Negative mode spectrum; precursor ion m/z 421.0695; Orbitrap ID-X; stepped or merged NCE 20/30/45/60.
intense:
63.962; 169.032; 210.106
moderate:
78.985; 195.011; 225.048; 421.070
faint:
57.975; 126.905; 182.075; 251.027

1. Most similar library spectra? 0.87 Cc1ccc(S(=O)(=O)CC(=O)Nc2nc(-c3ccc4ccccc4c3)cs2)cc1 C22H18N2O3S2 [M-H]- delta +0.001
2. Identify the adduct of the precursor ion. [M-H]-
3. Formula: C18H23BrN4OS
4. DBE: 9
5. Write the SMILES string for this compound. CCn1c(SCC(=O)Nc2ccc(Br)cc2)nnc1C1CCCCC1
